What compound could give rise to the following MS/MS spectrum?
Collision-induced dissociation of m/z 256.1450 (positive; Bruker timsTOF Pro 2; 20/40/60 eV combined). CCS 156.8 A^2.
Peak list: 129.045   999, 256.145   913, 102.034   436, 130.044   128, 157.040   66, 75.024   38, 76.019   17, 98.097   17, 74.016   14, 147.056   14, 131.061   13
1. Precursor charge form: [M+H]+
2. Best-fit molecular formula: C15H17N3O
3. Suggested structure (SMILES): CC1CCN(C(=O)c2cnc3ccccc3n2)CC1
